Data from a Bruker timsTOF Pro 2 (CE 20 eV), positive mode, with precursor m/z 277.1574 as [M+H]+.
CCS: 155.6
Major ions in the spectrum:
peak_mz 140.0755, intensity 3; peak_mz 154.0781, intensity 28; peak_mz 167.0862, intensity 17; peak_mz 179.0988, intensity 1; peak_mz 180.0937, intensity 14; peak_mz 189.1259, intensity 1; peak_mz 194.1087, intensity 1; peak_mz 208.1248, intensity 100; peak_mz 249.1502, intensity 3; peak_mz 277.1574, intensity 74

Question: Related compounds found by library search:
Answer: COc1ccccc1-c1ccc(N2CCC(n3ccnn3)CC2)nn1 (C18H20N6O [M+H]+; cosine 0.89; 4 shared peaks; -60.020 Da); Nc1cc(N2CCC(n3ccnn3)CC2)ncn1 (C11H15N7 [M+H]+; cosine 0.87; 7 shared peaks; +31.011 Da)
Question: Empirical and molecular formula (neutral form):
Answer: C13H17FN6
Question: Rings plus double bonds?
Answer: 8
Question: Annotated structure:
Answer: CCc1ncnc(N2CCC(n3ccnn3)CC2)c1F
